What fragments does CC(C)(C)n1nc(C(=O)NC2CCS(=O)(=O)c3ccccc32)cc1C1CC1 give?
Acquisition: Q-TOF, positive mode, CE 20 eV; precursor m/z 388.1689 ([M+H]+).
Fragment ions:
+++ 30-100%: m/z 152.0823, 332.1068
++ 5-30%: m/z 135.0558, 388.1696
+ 0-5%: m/z 181.0324
Collision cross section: 196.4
